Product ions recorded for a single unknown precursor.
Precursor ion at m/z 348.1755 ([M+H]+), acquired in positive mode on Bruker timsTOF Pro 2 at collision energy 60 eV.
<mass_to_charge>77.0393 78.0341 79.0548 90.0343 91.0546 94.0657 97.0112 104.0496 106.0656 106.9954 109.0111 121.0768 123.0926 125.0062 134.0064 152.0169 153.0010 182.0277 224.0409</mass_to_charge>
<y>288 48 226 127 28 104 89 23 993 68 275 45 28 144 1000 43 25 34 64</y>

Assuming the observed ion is [M+H]+, M is 348.1755 - 1.0073 = 347.1682 Da.
Tolerance 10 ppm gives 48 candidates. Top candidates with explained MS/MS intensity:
C16H30NO3PS -0.5 ppm, 69%
C18H25N3O2S +4.3 ppm, 90%
C13H23F2N7S -6.2 ppm, 83%
C23H25NS -7.3 ppm, 82%
C17H24F3NO3 -7.5 ppm, 70%
Second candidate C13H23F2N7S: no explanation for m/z 153.0010. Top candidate C18H25N3O2S: C7H5O2S+.
best_formula=C18H25N3O2S ppm_error=+4.3 rdbe=8
Fragment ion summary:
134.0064 C7H4NS+, loss of C11H22N2O2
125.0062 C6H5OS+, loss of C12H21N3O
109.0111 C6H5S+, loss of C12H21N3O2
106.0656 C7H8N+, loss of C11H18N2O2S
90.0343 C6H4N+, loss of C12H22N2O2S
79.0548 C6H7+, loss of C12H19N3O2S
77.0393 C6H5+, loss of C12H21N3O2S; phenyl
Compound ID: N-tert-butyl-2-({[(3-methylpyridin-2-yl)methyl]amino}methyl)benzene-1-sulfonamide; molecular formula C18H25N3O2S; SMILES Cc1cccnc1CNCc1ccccc1S(=O)(=O)NC(C)(C)C
